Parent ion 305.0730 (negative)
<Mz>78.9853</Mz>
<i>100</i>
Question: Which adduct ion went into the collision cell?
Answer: [M+Cl]-
Question: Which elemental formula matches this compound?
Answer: C12H18N2O3S
Question: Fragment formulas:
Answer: 78.9853 CH3O2S-
Question: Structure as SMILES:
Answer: CS(=O)(=O)c1ccc(NCC2(O)CCCC2)nc1
Question: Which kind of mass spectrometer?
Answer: Orbitrap ID-X
Question: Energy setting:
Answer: NCE 60%
